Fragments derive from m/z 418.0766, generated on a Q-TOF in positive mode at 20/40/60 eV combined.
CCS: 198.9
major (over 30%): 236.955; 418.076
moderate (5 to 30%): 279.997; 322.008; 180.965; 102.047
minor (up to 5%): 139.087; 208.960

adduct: [M+H]+
neutral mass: 417.0688
precursor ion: C19H21BrN3O3+
fragments: 322.008 C14H13BrNO3+, 279.997 C12H11BrNO2+, 236.955 C10H6BrO2+
formula: C19H20BrN3O3
rdbe: 11
groups: amide, benzene ring, morpholine, furan, pyrazole, aryl bromide
smiles: Cc1n[nH]c(C)c1C1COCCN1C(=O)c1oc2ccc(Br)cc2c1C
